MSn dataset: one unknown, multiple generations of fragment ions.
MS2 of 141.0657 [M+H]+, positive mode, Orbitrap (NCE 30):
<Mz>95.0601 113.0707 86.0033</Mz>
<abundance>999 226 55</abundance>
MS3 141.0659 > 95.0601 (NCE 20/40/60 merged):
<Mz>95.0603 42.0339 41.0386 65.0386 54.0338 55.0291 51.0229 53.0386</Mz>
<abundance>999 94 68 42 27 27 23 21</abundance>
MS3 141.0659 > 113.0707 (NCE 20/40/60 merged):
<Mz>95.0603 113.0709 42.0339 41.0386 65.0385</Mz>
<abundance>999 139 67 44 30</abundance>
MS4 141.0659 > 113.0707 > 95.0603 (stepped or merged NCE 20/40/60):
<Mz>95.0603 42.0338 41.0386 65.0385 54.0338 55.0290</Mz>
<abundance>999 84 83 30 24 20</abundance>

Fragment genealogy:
C6H9N2O2+ -(CH2O2)-> C5H7N2+
C6H9N2O2+ -(CO)-> C5H9N2O+ -(H2O)-> C5H7N2+
- What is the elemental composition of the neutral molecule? C6H8N2O2
- Suggested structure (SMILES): Cc1cc(CC(=O)O)n[nH]1
